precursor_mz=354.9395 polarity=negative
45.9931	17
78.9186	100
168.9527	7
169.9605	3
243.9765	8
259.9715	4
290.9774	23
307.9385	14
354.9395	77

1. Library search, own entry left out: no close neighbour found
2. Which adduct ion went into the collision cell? [M-H]-
3. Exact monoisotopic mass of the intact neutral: 355.9466
4. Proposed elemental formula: C12H9BrN2O4S
5. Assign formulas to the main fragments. 307.9385 C12H7BrNO2S-, 78.9186 Br-, 45.9931 NO2-
6. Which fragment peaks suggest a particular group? 78.9186 = bromide
7. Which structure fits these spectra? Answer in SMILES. c1ccc([N+](=O)[O-])c(S(=O)(=O)Nc2ccc(Br)cc2)c1
8. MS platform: Orbitrap ID-X, MSn scans merged into one pseudo-MS2
9. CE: merged NCE 20/30/40/60
